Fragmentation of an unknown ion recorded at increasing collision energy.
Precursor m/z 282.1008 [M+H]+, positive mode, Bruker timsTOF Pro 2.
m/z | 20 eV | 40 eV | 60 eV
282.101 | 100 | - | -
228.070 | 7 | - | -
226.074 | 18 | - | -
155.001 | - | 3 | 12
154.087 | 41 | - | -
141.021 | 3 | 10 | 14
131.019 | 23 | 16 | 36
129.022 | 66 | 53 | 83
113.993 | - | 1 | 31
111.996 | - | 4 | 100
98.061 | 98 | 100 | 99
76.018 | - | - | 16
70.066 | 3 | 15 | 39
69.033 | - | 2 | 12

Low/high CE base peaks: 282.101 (C13H17ClN3O2+) / 111.996 (C5H3ClN+).
1. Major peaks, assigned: 226.074 C10H13ClN3O+; 155.001 C6H4ClN2O+; 154.087 C8H12NO2+; 141.021 C6H6ClN2+; 129.022 C5H6ClN2+; 111.996 C5H3ClN+; 98.061 C5H8NO+; 76.018 C5H2N+
2. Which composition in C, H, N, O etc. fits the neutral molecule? C13H16ClN3O2
3. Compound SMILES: CCC(=O)N1CCC(C(=O)Nc2cc(Cl)ccn2)C1
